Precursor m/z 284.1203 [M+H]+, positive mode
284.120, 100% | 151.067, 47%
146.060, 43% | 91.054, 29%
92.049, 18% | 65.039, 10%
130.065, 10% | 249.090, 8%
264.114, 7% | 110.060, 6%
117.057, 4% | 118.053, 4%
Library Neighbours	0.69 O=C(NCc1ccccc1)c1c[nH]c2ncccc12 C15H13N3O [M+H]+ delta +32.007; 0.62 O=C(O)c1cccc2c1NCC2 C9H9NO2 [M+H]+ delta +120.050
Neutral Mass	283.1121
Formula	C16H14FN3O
Fragments	264.114 C16H14N3O+; 249.090 C15H11N3O+; 151.067 C8H8FN2+; 91.054 C7H7+
Class	Benzodiazines
Name	afloqualone
Smiles	Cc1ccccc1-n1c(CF)nc2ccc(N)cc2c1=O
Instrument	Orbitrap ID-X
Collision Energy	NCE 20/45/60 merged
